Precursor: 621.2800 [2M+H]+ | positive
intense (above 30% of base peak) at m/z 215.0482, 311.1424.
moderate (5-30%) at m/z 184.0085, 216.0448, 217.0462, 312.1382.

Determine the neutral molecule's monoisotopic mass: 310.1351. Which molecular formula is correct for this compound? C15H22N2O3S. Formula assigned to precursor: C30H45N4O6S2+. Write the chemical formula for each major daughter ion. 311.1424 C15H23N2O3S+; 215.0482 C8H11N2O3S+. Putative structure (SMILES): CN(C(=O)c1ncccc1S(C)(=O)=O)C1CCCCCC1. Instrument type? Bruker timsTOF Pro 2. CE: 40 eV. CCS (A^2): 235.2.
